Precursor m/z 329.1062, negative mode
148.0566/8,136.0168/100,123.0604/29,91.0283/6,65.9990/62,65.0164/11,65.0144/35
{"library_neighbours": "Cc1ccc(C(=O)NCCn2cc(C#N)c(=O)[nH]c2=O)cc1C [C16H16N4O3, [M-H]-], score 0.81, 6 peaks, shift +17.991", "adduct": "[M-H]-", "candidate_formulas": "C16H15FN4O3 (+2.0 ppm), C11H19ClN8S (-2.2 ppm), C11H21F3N4S2 (-7.6 ppm), C9H20F2N6OS2 (+8.1 ppm), C11H22O11 (-8.3 ppm); 65 CHNOPSFCl formulas within 10 ppm", "formula": "C16H15FN4O3", "fragments": "148.0566 C9H7FN-, 123.0604 C8H8F-, 91.0283 C5H3N2-, 65.0144 C3HN2-", "smiles": "Cc1cc(C(=O)NCCn2cc(C#N)c(=O)[nH]c2=O)cc(C)c1F", "instrument": "Bruker timsTOF Pro 2", "collision_energy": "60 eV", "ccs": "181.9"}
